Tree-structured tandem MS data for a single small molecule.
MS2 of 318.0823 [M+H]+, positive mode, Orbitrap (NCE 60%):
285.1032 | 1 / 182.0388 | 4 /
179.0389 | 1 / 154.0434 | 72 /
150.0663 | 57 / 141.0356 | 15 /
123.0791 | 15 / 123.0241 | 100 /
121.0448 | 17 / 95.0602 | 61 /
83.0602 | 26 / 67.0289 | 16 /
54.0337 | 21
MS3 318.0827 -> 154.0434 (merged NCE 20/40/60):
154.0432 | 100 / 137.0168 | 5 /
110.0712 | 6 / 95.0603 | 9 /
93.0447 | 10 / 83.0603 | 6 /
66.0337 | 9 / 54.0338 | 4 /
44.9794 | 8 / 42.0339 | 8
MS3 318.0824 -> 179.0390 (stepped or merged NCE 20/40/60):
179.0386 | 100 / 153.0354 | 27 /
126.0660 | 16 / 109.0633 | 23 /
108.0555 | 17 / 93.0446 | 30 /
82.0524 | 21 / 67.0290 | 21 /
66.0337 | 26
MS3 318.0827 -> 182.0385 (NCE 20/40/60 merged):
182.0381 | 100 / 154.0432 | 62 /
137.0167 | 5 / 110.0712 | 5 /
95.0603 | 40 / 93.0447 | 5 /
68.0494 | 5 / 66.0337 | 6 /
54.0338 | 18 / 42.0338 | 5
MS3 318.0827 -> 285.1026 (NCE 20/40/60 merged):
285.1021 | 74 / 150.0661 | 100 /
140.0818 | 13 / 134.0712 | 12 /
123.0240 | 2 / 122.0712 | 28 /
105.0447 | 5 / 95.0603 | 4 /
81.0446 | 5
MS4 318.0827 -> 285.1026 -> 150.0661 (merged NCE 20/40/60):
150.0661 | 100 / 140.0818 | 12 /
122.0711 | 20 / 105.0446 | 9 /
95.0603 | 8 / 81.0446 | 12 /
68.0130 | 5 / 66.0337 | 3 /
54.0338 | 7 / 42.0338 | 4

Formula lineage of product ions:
C14H13FN5OS+ -(C8H5FN2O)-> C6H8N3S+
C14H13FN5OS+ -(C7H6FNO)-> C7H7N4S+
C14H13FN5OS+ -(HS)-> C14H12FN5O+
FORMULA	C14H12FN5OS
SMILES	Cc1cc(N)nc(SCc2nnc(-c3ccc(F)cc3)o2)n1
